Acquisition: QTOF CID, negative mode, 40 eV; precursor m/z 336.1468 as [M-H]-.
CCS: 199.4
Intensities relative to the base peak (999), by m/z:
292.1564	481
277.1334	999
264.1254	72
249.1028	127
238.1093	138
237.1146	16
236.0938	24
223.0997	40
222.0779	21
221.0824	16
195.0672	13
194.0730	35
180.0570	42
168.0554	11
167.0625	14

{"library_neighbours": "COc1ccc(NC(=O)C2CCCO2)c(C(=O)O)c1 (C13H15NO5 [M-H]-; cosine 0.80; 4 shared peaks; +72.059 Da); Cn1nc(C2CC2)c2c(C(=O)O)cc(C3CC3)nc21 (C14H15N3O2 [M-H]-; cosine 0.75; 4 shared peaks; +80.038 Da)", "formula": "C18H19N5O2", "fragments": "292.1564 C17H18N5-; 264.1254 C15H14N5-; 238.1093 C13H12N5-", "smiles": "Cc1nn(C)c2nc(C=Cc3cnn(C4CCC4)c3)cc(C(=O)O)c12", "name": "6-[2-(1-cyclobutyl-1H-pyrazol-4-yl)ethenyl]-1,3-dimethyl-1H-pyrazolo[3,4-b]pyridine-4-carboxylic acid"}
